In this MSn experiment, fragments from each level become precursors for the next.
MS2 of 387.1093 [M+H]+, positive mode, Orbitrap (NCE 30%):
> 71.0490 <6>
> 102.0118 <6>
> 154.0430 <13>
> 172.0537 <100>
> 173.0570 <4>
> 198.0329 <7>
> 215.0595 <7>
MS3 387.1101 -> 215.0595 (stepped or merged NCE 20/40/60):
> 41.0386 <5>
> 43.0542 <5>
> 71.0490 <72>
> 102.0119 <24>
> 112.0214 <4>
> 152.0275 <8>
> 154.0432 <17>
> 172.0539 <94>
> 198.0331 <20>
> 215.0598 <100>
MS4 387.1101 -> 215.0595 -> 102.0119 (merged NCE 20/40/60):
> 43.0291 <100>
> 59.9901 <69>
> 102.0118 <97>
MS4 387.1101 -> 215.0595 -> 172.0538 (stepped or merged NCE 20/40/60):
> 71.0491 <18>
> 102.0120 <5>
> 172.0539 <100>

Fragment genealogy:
C16H18F3N4O2S+ -(C9H7F3)-> C7H11N4O2S+ -(C5H7NO2)-> C2H4N3S+
C16H18F3N4O2S+ -(C9H7F3)-> C7H11N4O2S+ -(CHNO)-> C6H10N3OS+
Deduce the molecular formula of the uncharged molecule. C16H17F3N4O2S
Putative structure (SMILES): CC(NC(=O)Nc1nnc(C2CCCO2)s1)c1cccc(C(F)(F)F)c1
